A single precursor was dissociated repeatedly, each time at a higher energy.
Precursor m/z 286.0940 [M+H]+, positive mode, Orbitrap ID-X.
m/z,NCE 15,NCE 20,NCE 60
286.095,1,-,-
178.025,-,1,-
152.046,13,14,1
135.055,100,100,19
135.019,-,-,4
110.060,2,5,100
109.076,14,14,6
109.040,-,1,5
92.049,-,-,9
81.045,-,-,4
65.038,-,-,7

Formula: C13H11N5O3
Smiles: O=C(NCc1ccccn1)Nc1nnc(-c2ccco2)o1
